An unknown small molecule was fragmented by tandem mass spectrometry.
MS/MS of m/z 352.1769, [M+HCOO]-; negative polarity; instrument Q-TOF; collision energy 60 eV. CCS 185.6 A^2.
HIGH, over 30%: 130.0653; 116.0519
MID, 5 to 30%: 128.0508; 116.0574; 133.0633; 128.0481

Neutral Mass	307.1797
Precursor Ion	C19H22N5O2-
Fragments	130.0653 C9H8N-, 128.0508 C9H6N-, 116.0519 C8H6N-
Formula	C18H21N5
Rdbe	11
Groups	tertiary amine, aniline nitrogen, benzene ring, piperazine, pyrimidine, alkyne
Smiles	C#Cc1cccc(NCc2cnc(N3CCN(C)CC3)nc2)c1
